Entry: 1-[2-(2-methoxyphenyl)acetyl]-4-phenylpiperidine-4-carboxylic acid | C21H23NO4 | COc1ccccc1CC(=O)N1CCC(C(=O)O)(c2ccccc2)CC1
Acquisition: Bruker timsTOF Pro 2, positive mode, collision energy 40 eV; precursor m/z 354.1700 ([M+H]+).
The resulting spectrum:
mz & norm. int. % \\
91.0544 & 47 \\
93.0699 & 10 \\
121.0650 & 100 \\
131.0856 & 3 \\
160.1124 & 62 \\
188.1068 & 3 \\
206.1182 & 21 \\
CCS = 186.1
